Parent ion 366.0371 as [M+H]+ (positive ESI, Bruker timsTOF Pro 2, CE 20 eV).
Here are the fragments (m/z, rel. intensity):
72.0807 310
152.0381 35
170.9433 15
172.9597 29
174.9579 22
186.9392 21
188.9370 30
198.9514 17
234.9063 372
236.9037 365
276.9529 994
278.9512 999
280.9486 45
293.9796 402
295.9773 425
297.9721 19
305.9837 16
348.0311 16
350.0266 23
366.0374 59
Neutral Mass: 365.0296
Precursor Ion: C13H21BrNO4S+
Fragments: 293.9796 C9H13BrNO3S+, 276.9529 C9H10BrO3S+, 234.9063 C6H4BrO3S+, 152.0381 C4H10NO3S+, 72.0807 C4H10N+
Formula: C13H20BrNO4S
Rdbe: 4
Groups: alcohol; sulfonamide; benzene ring; aryl bromide
Smiles: CCCOc1cc(S(=O)(=O)NC(CC)CO)ccc1Br
